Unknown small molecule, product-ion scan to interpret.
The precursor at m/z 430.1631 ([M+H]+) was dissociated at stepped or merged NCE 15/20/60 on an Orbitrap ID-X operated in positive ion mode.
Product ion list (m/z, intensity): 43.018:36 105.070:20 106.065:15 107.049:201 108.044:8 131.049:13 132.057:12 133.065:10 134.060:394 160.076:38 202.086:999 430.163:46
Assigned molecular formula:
C22H19N7O3
Identify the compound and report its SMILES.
COc1ccccc1-c1nc(Cn2nnc(-c3nc(-c4ccccn4)no3)c2C)c(C)o1
